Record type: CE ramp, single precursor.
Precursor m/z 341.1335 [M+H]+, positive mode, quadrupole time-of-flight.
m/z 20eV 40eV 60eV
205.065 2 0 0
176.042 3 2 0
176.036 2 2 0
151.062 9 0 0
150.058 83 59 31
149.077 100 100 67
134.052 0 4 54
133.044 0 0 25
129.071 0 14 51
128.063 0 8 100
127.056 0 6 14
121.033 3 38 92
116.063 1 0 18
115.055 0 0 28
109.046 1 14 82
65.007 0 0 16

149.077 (C10H10F+) is most intense at low collision energy but is overtaken by 128.063 (C10H8+) at high collision energy.
1. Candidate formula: C16H21FN2O3S
2. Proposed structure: O=C(NCc1ccc(C2CC2)cc1F)N1CCCS(=O)(=O)CC1
